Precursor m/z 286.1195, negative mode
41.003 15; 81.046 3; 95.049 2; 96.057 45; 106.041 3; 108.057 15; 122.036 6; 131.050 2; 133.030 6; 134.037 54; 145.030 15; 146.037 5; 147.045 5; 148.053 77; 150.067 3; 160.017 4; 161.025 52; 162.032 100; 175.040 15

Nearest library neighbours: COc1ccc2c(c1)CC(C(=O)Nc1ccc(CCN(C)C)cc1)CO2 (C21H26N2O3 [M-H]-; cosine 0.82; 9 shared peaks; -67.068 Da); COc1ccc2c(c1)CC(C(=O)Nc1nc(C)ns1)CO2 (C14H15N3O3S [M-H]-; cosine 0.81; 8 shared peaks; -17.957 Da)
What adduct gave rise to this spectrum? [M-H]-
Candidate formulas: C15H17N3O3 (-0.7 ppm), C8H17N9OS (-3.1 ppm), C12H18FN3O4 (-4.7 ppm); 14 CHNOPSFCl formulas within 5 ppm
What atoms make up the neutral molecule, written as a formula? C15H17N3O3
Main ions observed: 175.040 C10H7O3-; 148.053 C9H8O2-; 145.030 C9H5O2-; 134.037 C8H6O2-; 133.030 C8H5O2-; 108.057 C5H6N3-; 96.057 C4H6N3-; 41.003 C2HO-
Structure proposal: COc1ccc2c(c1)CC(C(=O)Nc1cc(C)[nH]n1)CO2
Instrument: Orbitrap ID-X
Energy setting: NCE 60
